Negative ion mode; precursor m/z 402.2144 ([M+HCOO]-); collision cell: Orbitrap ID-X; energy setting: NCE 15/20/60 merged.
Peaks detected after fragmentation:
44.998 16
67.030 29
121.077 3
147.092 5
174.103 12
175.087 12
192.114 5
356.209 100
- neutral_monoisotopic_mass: 357.2165
- PRECURSOR_FORMULA: C20H28N5O4-
- Annotate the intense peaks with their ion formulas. 356.209 C19H26N5O2-, 174.103 C10H12N3-, 67.030 C3H3N2-
- State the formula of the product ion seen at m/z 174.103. C10H12N3-
- Which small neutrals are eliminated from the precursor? CH2O2 (formic acid from the adduct) to 356.209
- State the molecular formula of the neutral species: C19H27N5O2
- Inferred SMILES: O=C(CCc1n[nH]c2c1CCCC2)NC1CC(Cn2cccn2)CC1O
